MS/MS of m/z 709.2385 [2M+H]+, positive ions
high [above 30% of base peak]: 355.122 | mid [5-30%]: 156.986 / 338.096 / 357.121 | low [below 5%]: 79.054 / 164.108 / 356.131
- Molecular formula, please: C17H20ClFN2O3
- Identify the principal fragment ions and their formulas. 355.122 C17H21ClFN2O3+; 338.096 C17H18ClFNO3+
- In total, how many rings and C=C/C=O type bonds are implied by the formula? 8
- What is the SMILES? NC(=O)C1CCOC1C1CCN(C(=O)c2ccc(F)cc2Cl)CC1
- Instrument: Bruker timsTOF Pro 2
- Energy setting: stepped 20/40/60 eV
- CCS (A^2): 260.4
